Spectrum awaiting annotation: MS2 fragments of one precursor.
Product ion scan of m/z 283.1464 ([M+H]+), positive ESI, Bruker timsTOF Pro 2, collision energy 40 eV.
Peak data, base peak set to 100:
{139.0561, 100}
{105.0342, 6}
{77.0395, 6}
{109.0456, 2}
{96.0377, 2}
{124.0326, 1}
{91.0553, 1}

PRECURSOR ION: C14H20FN2O3+
DIAGNOSTIC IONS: 109.0456 = fluorobenzyl
FORMULA: C14H19FN2O3
RDBE: 6
GROUPS: amide; methoxy; tertiary amine; benzene ring; morpholine; aryl fluoride
SMILES: COc1ccc(CN2CCOC(C)C2C(N)=O)cc1F
NAME: (2R,3S)-4-[(3-fluoro-4-methoxyphenyl)methyl]-2-methylmorpholine-3-carboxamide
